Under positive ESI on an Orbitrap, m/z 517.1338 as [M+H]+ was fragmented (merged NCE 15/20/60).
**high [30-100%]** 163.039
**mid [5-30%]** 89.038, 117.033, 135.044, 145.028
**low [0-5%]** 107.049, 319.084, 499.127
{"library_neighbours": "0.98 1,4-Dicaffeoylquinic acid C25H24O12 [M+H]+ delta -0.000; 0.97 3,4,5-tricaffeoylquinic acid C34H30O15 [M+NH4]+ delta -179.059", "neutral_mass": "516.1268", "candidate_formulas": "C25H24O12 (-0.5 ppm), C17H33ClF3N2O4PS2 (+1.0 ppm), C19H21Cl2F3N10 (-2.8 ppm); 287 CHNOPSFCl formulas within 5 ppm", "formula": "C25H24O12", "fragments": "163.039 C9H7O3+, 145.028 C9H5O2+, 135.044 C8H7O2+", "class": "Alcohols and polyols", "np_class": "Shikimates and Phenylpropanoids; Phenylpropanoids (C6-C3); Cinnamic acids and derivatives", "smiles": "O=C(C=Cc1ccc(O)c(O)c1)OC1CC(OC(=O)C=Cc2ccc(O)c(O)c2)(C(=O)O)CC(O)C1O", "name": "Cynarin", "reported_from": "Echinacea angustifolia, Cynara cardunculus, Echinacea purpurea and others"}
